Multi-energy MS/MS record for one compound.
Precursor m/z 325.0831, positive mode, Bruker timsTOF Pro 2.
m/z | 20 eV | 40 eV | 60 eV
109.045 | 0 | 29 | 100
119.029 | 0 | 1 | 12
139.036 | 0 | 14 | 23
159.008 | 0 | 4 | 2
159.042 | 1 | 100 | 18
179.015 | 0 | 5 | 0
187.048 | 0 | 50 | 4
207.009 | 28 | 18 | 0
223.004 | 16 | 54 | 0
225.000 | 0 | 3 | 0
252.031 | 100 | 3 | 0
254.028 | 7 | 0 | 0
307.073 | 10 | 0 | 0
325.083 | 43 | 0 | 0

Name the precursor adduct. [M+H]+
Note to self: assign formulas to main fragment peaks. 252.031 C9H9F3NO2S+; 223.004 C8H6F3O2S+; 207.009 C8H6F3OS+; 159.042 C8H6F3+; 139.036 C8H5F2+; 119.029 C8H4F+
Give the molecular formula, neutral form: C12H15F3N2O3S
Structural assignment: CNC(=O)CCNS(=O)(=O)c1ccc(CC(F)(F)F)cc1
